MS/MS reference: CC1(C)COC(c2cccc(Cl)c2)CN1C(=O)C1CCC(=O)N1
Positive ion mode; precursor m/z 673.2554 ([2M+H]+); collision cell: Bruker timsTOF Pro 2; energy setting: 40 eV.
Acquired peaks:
84.044; 11 "C4H6NO+"
133.065; 4 "C9H9O+"
154.042; 36 "C8H9ClN+"
226.100; 13 "C12H17ClNO+"
265.074; 100 "C13H14ClN2O2+"
266.081; 6 "C16H12NO3+"
337.131; 72 "C17H22ClN2O3+"
Collision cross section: 255.5
